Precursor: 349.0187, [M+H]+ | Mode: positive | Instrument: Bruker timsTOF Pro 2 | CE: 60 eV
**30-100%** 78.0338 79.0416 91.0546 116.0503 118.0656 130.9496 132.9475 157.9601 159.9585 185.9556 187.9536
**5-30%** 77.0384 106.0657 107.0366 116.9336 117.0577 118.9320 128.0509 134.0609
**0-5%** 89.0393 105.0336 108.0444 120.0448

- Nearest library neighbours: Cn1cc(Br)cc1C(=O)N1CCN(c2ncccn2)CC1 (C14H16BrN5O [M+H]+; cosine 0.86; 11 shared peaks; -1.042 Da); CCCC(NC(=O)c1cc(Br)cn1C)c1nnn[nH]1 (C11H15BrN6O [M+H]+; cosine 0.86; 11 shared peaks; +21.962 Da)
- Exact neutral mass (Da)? 348.0110
- Molecular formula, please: C15H13BrN2O3
- Assigned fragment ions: 185.9556 C6H5BrNO+, 157.9601 C5H5BrN+, 134.0609 C8H8NO+, 118.0656 C8H8N+, 116.0503 C8H6N+, 91.0546 C7H7+, 79.0416 C5H5N+, 78.0338 C5H4N+
- Present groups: carboxylic acid; amide; benzene ring; aryl bromide
- Which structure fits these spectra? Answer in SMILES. Cn1cc(Br)cc1C(=O)N1CC(C(=O)O)c2ccccc21
